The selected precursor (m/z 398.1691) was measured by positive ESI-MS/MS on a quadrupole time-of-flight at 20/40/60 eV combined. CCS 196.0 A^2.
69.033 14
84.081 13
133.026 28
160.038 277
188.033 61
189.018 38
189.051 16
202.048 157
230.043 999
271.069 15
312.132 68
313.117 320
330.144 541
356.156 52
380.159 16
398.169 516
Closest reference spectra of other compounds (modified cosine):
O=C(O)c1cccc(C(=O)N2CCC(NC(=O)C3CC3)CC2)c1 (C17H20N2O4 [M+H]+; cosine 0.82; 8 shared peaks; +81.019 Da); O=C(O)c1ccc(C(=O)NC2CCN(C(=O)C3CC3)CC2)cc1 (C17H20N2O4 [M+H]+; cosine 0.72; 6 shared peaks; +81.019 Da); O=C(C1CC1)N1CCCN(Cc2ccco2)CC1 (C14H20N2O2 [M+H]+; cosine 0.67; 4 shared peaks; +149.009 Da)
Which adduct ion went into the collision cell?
[M+H]+
Molecular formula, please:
C19H22F3N3O3
So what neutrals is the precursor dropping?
C2H2O (ketene) to 356.156
Annotated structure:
CC(=O)Nc1cc(C(=O)N2CCC(NC(=O)C3CC3)CC2)cc(C(F)(F)F)c1
